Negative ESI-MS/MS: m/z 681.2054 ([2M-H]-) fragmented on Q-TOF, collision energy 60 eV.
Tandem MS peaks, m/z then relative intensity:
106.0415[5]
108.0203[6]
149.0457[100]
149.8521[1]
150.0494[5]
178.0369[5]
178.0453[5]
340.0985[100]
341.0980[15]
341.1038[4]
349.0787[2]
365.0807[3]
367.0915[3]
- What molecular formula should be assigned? C15H15N7OS
- Elucidated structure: c1cc2c(NCCc3nnc4c(=O)[nH]ccn34)nc(CC)nc2s1
